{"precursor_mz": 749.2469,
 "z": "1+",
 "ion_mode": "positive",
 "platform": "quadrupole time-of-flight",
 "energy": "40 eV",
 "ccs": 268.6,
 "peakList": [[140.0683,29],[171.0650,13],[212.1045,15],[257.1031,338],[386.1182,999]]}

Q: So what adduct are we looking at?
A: [2M+Na]+
Q: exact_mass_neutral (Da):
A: 363.1282
Q: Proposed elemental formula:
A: C19H19F2NO4
Q: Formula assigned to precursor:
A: C38H38F4N2NaO8+
Q: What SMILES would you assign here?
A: CC(CNC(=O)C(Oc1ccc(F)c(F)c1)c1ccccc1)CC(=O)O
